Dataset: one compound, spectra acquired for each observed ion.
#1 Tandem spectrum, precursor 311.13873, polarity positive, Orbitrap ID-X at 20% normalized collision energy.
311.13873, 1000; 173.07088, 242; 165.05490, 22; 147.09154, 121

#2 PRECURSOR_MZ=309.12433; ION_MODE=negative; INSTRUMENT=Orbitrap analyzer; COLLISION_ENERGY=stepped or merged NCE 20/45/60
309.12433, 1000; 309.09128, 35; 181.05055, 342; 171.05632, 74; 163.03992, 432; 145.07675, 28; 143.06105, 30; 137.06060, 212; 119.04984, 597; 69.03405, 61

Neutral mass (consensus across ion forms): 310.1315 from 311.13873 as [M+H]+; 310.1316 from 309.12433 as [M-H]-
What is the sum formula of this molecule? C18H18N2O3. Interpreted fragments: from the [M+H]+ precursor, 173.07088 C10H9N2O+; 147.09154 C9H11N2+. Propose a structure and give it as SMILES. c1(CC)cc(C(=O)Cc2nc3ccccc3n2C)c(O)cc1O.
